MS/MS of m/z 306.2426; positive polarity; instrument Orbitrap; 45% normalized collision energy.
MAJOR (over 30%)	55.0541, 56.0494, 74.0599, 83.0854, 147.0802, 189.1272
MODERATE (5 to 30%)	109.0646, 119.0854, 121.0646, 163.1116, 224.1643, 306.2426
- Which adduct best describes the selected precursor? [M+H]+
- Formula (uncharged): C19H31NO2
- Write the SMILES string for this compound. Cc1ccc(C(C)C)c(OCC(O)CNC2CCCCC2)c1
